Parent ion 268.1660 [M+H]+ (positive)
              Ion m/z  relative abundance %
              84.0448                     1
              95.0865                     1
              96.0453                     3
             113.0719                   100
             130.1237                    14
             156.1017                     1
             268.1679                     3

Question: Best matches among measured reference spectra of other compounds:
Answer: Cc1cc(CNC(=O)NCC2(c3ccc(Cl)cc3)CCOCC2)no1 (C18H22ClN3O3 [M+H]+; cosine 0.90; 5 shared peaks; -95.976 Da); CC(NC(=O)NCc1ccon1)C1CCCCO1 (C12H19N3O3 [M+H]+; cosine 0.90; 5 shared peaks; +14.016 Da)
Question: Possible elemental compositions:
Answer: C13H21N3O3 (+1.6 ppm), C11H23F2N3S (+2.4 ppm), C10H22FN3O4 (-2.7 ppm), C7H22N7O2P (+5.5 ppm); 10 CHNOPSFCl formulas within 10 ppm
Question: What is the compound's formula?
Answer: C13H21N3O3
Question: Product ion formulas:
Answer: 130.1237 C7H16NO+; 113.0719 C5H9N2O+; 96.0453 C5H6NO+
Question: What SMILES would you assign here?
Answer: Cc1cc(CNC(=O)NC(C)C2CCCCO2)no1
Question: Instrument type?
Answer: Bruker timsTOF Pro 2
Question: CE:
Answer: 20 eV
Question: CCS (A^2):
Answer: 159.5
